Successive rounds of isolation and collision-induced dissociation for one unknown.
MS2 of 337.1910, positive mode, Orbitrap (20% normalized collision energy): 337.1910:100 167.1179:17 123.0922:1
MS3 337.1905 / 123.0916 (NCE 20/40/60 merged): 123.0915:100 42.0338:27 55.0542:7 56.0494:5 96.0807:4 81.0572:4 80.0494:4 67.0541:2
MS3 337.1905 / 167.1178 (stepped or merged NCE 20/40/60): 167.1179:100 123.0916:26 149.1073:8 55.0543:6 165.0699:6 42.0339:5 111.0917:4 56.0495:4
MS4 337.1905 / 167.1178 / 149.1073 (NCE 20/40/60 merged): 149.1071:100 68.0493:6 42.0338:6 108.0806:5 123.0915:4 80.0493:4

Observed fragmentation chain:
C21H25N2O2+, minus C14H14O2 gives C7H11N2+
C21H25N2O2+, minus C12H10O gives C9H15N2O+, minus H2O gives C9H13N2+
By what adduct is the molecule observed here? [M+H]+. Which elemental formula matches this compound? C21H24N2O2. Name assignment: 3-(4-phenylphenoxy)-1-(3,4,5-trimethylpyrazolyl)propan-2-ol. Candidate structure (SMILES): O(CC(O)Cn1nc(C)c(C)c1C)c1ccc(-c2ccccc2)cc1.
